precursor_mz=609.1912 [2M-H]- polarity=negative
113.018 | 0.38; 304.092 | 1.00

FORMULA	C15H16FN3OS
FRAGMENTS	304.092 C15H15FN3OS-, 113.018 C4H5N2S-
SMILES	Cc1cnc(NC(=O)NC2CCCc3cc(F)ccc32)s1
INSTRUMENT	Bruker timsTOF Pro 2
COLLISION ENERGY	20/40/60 eV combined
CCS	242.2
